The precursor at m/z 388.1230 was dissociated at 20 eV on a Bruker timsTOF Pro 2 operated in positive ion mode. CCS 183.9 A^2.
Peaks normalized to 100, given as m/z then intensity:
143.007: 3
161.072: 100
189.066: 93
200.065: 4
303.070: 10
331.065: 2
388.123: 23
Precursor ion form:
[M+H]+
What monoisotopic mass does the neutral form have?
387.1150
Determine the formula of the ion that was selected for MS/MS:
C20H20ClFN3O2+
MS2 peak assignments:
200.065 C10H12ClFN+; 189.066 C10H9N2O2+
What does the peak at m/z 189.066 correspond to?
C10H9N2O2+
Proposed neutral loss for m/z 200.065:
C10H8N2O2
Candidate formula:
C20H19ClFN3O2
What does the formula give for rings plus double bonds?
12
Detected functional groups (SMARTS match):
amide; benzene ring; imidazole; aryl fluoride; aryl chloride
Proposed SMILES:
Clc1cccc(F)c1CN(C(=O)Cn1c(=O)n(C)c2ccccc21)C1CC1
